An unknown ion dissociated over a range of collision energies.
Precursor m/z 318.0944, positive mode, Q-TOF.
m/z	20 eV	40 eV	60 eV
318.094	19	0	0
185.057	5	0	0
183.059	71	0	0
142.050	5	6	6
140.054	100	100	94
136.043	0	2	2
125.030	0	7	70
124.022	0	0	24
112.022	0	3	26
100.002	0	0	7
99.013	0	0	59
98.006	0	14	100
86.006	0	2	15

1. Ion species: [M+H]+
2. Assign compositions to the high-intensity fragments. 183.059 C8H11N2OS+, 140.054 C7H10NS+, 125.030 C6H7NS+, 124.022 C6H6NS+, 112.022 C5H6NS+, 86.006 C3H4NS+
3. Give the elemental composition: C12H19N3O3S2
4. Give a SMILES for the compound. CCC(C)(NC(=O)N1CCS(=O)(=O)CC1)c1nccs1
